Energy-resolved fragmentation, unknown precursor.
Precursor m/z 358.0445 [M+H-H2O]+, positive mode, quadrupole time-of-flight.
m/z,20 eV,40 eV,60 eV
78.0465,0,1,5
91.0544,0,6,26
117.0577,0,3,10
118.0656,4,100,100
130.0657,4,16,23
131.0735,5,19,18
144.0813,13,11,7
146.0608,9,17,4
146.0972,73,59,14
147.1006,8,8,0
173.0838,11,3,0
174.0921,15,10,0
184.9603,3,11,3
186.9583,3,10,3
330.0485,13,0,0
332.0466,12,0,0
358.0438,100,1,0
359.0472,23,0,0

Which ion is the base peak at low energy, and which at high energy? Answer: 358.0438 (C18H17BrNO2+) and 118.0656 (C8H8N+), respectively.
Fragments	330.0485 C17H17BrNO+, 184.9603 C7H6BrO+, 174.0921 C11H12NO+, 173.0838 C11H11NO+, 146.0972 C10H12N+, 146.0608 C9H8NO+, 144.0813 C10H10N+, 131.0735 C9H9N+
Formula	C18H18BrNO3
Smiles	O=C(COc1ccc(Br)cc1CO)N1CCCc2ccccc21
